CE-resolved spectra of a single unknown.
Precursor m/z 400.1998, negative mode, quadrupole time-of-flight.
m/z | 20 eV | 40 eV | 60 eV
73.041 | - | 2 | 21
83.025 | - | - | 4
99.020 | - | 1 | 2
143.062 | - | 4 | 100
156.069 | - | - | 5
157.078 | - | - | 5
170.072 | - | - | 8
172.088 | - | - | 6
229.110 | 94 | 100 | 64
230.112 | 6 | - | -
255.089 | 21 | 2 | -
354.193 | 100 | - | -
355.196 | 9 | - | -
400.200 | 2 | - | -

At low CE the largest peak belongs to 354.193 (C19H24N5O2-); by high CE, 143.062 (C9H7N2-) is largest.
1. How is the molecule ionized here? [M+HCOO]-
2. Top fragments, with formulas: 354.193 C19H24N5O2-; 255.089 C13H11N4O2-; 229.110 C12H13N4O-; 143.062 C9H7N2-; 73.041 C2H5N2O-
3. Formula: C19H25N5O2
4. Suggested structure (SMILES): O=C(CNC(=O)NC1CCCCC1)NCc1ccc(-c2ccn[nH]2)cc1
5. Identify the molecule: 2-[(cyclohexylcarbamoyl)amino]-N-{[4-(1H-pyrazol-5-yl)phenyl]methyl}acetamide
